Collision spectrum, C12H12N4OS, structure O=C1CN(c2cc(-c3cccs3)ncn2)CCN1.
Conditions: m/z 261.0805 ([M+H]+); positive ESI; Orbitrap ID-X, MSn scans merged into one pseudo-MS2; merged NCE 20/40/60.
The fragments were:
Mz = [110.006, 134.006, 163.032, 177.048, 178.043, 190.043, 204.059, 261.081]
height = [5, 7, 17, 8, 18, 34, 11, 100]
ann = ["", "", "C8H7N2S+", "", "C8H8N3S+", "C9H8N3S+", "C10H10N3S+", "C12H13N4OS+"]
